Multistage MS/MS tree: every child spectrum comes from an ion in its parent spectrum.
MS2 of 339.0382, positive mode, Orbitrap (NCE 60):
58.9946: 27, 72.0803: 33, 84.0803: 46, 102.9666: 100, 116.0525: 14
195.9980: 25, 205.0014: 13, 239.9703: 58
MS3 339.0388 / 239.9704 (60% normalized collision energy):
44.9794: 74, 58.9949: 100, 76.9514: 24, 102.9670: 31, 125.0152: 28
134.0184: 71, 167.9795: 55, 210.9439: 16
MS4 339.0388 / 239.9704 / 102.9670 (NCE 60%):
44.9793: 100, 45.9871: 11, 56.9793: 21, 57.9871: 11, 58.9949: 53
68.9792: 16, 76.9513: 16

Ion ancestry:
C15H16ClN2OS2+, minus C5H9NO gives C10H7ClNS2+
ADDUCT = [M+H]+
FORMULA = C15H15ClN2OS2
NAME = 2-[4-(4-Chloro-phenyl)-thiazol-2-ylsulfanyl]-1-(pyrrolidin-1-yl)-ethanone
SMILES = O=C(CSc1nc(-c2ccc(Cl)cc2)cs1)N1CCCC1
